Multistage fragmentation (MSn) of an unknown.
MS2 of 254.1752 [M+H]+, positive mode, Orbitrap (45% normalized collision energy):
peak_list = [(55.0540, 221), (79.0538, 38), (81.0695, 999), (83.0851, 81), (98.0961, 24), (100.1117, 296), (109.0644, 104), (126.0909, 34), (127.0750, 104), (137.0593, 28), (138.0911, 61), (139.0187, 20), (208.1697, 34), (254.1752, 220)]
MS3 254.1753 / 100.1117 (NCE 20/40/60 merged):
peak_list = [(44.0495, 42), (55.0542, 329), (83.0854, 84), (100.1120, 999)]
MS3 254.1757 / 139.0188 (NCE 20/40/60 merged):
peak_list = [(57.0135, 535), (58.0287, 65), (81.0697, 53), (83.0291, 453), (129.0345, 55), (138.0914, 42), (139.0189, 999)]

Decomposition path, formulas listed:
C14H24NO3+, minus C8H10O3 gives C6H14N+
1. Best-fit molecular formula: C14H23NO3
2. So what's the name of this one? (1r,4r)-4-(2,4-dimethylpyrrolidine-1-carbonyl)cyclohexane-1-carboxylic acid
3. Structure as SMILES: CC1CC(C)N(C(=O)C2CCC(C(=O)O)CC2)C1
